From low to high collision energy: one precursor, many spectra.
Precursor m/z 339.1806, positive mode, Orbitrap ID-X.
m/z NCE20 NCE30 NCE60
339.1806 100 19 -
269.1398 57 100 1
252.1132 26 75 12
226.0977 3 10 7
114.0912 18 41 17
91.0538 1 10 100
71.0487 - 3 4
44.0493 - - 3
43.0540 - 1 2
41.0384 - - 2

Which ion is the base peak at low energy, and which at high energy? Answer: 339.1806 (C19H23N4O2+) and 91.0538 (C7H7+), respectively.
Adduct: [M+H]+
Fragments: 269.1398 C15H17N4O+, 252.1132 C15H14N3O+, 114.0912 C6H12NO+, 91.0538 C7H7+
Formula: C19H22N4O2
Name: N-(2-{1-BENZYL-2-OXO-1H,2H,3H-IMIDAZO[4,5-B]PYRIDIN-3-YL}ETHYL)BUTANAMIDE
Smiles: CCCC(=O)NCCn1c(=O)n(Cc2ccccc2)c2cccnc21
